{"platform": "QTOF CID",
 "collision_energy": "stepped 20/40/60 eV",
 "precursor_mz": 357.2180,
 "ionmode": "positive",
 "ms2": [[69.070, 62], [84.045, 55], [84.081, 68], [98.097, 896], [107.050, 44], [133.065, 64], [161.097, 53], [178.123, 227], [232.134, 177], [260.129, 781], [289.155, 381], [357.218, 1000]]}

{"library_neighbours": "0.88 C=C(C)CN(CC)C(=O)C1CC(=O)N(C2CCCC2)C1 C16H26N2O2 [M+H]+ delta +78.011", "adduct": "[M+H]+", "neutral_mass": "356.2100", "formula": "C21H28N2O3", "rdbe": "9", "name": "1-cyclopentyl-4-[4-(4-hydroxyphenyl)piperidine-1-carbonyl]pyrrolidin-2-one", "smiles": "O=C(C1CC(=O)N(C2CCCC2)C1)N1CCC(c2ccc(O)cc2)CC1"}
